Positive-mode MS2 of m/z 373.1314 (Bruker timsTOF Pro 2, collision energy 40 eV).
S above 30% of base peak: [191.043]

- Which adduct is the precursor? [M+H]+
- Neutral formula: C16H19F3N4OS
- Deduce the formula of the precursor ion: C16H20F3N4OS+
- Key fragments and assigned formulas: 191.043 C7H6F3N2O+
- What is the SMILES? Cc1cnc(C2CCN(C(=O)c3cn(CC(F)(F)F)nc3C)CC2)s1
